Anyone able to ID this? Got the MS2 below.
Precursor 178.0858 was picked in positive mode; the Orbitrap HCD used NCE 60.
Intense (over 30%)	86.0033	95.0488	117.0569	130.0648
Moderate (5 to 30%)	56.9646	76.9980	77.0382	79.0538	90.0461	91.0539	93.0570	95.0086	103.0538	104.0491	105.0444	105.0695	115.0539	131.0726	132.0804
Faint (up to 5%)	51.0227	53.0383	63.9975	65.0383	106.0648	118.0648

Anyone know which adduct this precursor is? [M+H]+. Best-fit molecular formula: C10H11NO2. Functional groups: carboxylic acid, aniline nitrogen, benzene ring. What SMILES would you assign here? O=C(O)C1(Nc2ccccc2)CC1.
